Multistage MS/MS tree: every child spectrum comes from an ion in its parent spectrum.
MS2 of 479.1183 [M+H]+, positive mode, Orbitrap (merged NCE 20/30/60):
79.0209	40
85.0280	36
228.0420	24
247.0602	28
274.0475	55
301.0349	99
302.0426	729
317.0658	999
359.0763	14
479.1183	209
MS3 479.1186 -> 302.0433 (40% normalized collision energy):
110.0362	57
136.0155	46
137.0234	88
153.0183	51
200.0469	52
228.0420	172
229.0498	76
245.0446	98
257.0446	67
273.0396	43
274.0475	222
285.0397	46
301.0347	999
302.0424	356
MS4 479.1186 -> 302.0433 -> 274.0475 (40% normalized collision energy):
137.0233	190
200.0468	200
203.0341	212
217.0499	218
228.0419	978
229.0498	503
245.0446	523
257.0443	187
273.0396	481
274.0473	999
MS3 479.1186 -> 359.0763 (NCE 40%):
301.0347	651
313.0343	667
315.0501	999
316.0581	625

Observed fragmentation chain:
C22H23O12+ -(C7H13O5)-> C15H10O7+ -(CO)-> C14H10O6+
C22H23O12+ -(C4H8O4)-> C18H15O8+
FORMULA: C22H22O12
CLASS: Flavonoids / Flavonoid glycosides
SMILES: COc1c(-c2ccc(O)c(OC3OC(CO)C(O)C(O)C3O)c2)oc2cc(O)cc(O)c2c1=O
